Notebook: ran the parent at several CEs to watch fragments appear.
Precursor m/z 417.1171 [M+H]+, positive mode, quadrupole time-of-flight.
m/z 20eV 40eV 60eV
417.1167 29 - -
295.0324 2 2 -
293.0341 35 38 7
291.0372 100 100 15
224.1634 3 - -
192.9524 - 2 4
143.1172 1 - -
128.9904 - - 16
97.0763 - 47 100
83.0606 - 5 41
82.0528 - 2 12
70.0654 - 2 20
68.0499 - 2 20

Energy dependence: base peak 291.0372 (C11H13ClFN2O2S+) at low CE -> 97.0763 (C5H9N2+) at high CE.
Product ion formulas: 291.0372 C11H13ClFN2O2S+; 128.9904 C6H3ClF+; 97.0763 C5H9N2+; 83.0606 C4H7N2+; 82.0528 C4H6N2+; 70.0654 C4H8N+; 68.0499 C4H6N+
Molecular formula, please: C17H22ClFN4O3S
Structure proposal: CC(C)(C)c1nc(CN2CCN(S(=O)(=O)c3ccc(F)c(Cl)c3)CC2)no1
